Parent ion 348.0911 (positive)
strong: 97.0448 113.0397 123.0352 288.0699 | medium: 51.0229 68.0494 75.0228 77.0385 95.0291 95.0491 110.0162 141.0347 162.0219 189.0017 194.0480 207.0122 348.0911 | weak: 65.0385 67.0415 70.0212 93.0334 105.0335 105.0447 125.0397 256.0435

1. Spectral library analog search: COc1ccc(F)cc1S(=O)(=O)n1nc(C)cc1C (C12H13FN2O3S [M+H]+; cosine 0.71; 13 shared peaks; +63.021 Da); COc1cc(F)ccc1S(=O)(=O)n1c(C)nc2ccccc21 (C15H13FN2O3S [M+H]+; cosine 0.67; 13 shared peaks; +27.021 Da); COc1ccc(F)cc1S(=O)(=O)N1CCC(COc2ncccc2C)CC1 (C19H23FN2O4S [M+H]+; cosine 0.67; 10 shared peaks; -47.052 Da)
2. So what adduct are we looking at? [M+H]+
3. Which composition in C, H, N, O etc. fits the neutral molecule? C14H18FNO6S
4. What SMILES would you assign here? COC(=O)C1CC(OC)CN1S(=O)(=O)c1cc(F)ccc1OC
5. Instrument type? Orbitrap ID-X, MSn scans merged into one pseudo-MS2
6. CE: NCE 15/20/40/60 merged
